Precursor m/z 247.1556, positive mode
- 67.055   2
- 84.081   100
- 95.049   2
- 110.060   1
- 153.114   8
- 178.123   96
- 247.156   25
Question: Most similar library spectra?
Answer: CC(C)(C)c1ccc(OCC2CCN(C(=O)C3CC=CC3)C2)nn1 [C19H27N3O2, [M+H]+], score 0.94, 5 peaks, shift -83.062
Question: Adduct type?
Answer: [M+H]+
Question: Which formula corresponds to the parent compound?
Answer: C13H18N4O
Question: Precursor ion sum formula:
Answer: C13H19N4O+
Question: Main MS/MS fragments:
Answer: 178.123 C11H16NO+, 153.114 C7H13N4+, 84.081 C5H10N+
Question: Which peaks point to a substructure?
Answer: 84.081 = tetrahydropyridinium (piperidine type)
Question: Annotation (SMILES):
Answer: O=C(C1CC=CC1)N1CCCC(n2cncn2)C1
Question: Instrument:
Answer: Bruker timsTOF Pro 2
Question: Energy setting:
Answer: 20 eV
Question: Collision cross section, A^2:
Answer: 156.5
